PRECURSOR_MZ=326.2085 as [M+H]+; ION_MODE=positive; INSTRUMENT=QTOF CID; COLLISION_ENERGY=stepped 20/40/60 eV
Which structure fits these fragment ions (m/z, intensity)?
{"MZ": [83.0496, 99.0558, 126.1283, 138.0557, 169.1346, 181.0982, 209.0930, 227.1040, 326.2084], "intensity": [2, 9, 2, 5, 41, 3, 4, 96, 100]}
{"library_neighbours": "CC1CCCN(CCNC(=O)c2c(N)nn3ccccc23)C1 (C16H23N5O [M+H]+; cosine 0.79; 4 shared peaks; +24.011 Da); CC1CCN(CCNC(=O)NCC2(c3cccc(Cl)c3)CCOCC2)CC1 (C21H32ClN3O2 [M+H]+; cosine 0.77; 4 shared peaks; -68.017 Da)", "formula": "C16H27N3O4", "groups": "carboxylic acid; tertiary amine; urea; pyrrolidine", "smiles": "CC1(C)CCN(CCNC(=O)N2CC3COCC3(C(=O)O)C2)C1"}
